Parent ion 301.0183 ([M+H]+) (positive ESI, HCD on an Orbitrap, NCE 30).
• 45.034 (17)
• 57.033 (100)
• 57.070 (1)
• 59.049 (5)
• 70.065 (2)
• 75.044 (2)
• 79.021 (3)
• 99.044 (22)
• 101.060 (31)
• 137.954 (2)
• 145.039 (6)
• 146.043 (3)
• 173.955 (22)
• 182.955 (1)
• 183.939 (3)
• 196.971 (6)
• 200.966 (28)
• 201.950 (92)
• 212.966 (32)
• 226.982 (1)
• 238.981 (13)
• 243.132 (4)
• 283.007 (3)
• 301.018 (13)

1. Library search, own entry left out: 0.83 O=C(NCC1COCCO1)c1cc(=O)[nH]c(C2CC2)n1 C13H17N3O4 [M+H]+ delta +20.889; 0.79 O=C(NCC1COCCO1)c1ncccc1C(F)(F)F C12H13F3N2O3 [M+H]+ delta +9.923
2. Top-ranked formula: C11H13BrN2O3
3. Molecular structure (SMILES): O=C(NCC1COCCO1)c1ncccc1Br
